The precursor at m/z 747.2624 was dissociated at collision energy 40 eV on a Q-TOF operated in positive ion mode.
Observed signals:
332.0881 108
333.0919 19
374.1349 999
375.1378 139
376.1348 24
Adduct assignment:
[2M+H]+
What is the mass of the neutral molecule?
373.1272
Deduce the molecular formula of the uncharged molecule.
C16H21F2N3O3S
